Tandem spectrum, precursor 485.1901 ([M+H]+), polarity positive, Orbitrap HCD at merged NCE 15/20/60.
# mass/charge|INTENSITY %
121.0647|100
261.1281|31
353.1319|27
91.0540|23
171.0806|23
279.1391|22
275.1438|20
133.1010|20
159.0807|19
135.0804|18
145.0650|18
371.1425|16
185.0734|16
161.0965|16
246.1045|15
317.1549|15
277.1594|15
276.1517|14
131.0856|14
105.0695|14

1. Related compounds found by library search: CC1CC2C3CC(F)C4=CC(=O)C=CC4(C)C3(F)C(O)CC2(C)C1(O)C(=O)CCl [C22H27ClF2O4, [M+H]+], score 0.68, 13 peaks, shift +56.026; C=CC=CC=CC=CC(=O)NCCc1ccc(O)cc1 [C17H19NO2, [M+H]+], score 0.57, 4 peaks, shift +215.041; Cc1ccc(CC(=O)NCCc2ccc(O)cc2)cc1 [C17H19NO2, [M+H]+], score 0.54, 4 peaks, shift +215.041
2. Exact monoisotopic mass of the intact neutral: 484.1828
3. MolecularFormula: C25H31ClF2O5
4. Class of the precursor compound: Pregnane steroids
5. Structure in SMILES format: CCC(=O)OC1(C(=O)CCl)C(C)CC2C3CC(F)C4=CC(=O)C=CC4(C)C3(F)C(O)CC21C
6. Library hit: Halobetasol propionate
